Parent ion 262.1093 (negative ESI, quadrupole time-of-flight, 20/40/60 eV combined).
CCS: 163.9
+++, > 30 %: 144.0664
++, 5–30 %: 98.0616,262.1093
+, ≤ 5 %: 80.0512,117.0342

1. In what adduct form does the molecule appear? [M-H]-
2. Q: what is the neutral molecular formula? C14H17NO4
3. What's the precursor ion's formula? C14H16NO4-
4. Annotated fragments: 144.0664 C6H10NO3-; 98.0616 C5H8NO-
5. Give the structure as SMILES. O=C(Cc1ccccc1)N1CCCC(O)(C(=O)O)C1
6. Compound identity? 3-hydroxy-1-(2-phenylacetyl)piperidine-3-carboxylic acid
